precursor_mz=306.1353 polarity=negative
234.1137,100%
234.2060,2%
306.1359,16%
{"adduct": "[M-H]-", "formula": "C16H21NO5", "fragments": "234.1137 C13H16NO3-", "smiles": "COc1cccc(C(=O)N(CCC(=O)O)C2CCOCC2)c1", "instrument": "Bruker timsTOF Pro 2", "collision_energy": "20 eV", "ccs": "173.7"}
